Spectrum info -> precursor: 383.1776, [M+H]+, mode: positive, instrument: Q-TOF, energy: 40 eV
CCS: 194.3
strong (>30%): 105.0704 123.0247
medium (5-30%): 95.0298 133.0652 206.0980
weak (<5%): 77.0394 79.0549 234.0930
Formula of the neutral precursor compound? C22H23FN2O3. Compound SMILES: O=C(NCc1ccc2c(c1)COC2)C1CCCN(C(=O)c2ccc(F)cc2)C1. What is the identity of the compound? N-[(1,3-dihydro-2-benzofuran-5-yl)methyl]-1-(4-fluorobenzoyl)piperidine-3-carboxamide.
